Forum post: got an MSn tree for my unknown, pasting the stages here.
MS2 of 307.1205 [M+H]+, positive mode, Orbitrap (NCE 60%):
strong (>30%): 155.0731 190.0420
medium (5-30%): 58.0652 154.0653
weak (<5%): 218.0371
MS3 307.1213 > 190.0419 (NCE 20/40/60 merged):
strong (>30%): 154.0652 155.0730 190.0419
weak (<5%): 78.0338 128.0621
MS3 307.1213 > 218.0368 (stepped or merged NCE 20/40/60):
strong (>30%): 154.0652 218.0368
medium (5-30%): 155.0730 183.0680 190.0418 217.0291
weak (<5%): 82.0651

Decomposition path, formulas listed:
C16H20ClN2O2+ -(C5H11NO2)-> C11H9ClN+
C16H20ClN2O2+ -(C4H11NO)-> C12H9ClNO+
- Molecular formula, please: C16H19ClN2O2
- Translate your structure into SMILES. COCCCNC(=O)Cc1cccn1-c1cccc(Cl)c1
